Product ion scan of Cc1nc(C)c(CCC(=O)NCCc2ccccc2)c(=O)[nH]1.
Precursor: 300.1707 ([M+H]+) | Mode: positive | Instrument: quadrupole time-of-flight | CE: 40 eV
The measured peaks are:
x=151.0874 y=100 [C8H11N2O+]
x=137.0717 y=47 [C7H9N2O+]
x=179.0819 y=43 [C9H11N2O2+]
x=96.0449 y=23 [C5H6NO+]
x=110.0607 y=12
x=105.0705 y=8 [C8H9+]
x=69.0335 y=3 [C4H5O+]
CCS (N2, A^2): 173.3
